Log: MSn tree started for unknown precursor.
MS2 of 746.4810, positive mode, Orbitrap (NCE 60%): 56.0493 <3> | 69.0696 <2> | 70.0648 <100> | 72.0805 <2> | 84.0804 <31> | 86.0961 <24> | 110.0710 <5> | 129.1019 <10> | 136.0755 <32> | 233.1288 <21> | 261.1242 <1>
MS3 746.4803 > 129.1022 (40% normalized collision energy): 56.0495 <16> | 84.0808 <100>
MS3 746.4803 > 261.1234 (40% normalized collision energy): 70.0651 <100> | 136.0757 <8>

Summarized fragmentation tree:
C38H64N7O8+ -(C32H51N5O7)-> C6H13N2O+
C38H64N7O8+ -(C24H47N5O5)-> C14H17N2O3+
- Determine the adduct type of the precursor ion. [M+H]+
- Which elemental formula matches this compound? C38H63N7O8
- Substance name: Neuromedin N
- Best-matching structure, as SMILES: CCC(C)C(NC(=O)C(Cc1ccc(O)cc1)NC(=O)C1CCCN1C(=O)C(NC(=O)C(N)CCCCN)C(C)CC)C(=O)NC(CC(C)C)C(=O)O
